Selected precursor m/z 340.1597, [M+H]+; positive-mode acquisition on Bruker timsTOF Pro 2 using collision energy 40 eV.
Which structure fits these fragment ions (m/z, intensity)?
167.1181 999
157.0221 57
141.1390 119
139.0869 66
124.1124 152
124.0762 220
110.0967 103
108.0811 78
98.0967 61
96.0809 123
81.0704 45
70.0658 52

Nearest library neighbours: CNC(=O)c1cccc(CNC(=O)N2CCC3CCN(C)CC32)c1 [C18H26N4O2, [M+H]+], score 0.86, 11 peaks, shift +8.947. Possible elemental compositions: C17H23ClFN3O (+3.1 ppm), C10H25N7O2S2 (+3.9 ppm), C14H21N5O5 (-5.4 ppm), C13H27FN3O2PS (-6.3 ppm), C14H27ClFN3OS (-6.8 ppm); 42 CHNOPSFCl formulas within 10 ppm. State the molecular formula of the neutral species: C17H23ClFN3O. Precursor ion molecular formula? C17H24ClFN3O+. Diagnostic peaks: 70.0658 = pyrrolinium (proline/pyrrolidine immonium). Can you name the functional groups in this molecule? tertiary amine, urea, benzene ring, pyrrolidine, aryl fluoride, aryl chloride. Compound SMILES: CN1CCC2(CCN(C(=O)NCCc3ccc(F)cc3Cl)C2)C1.
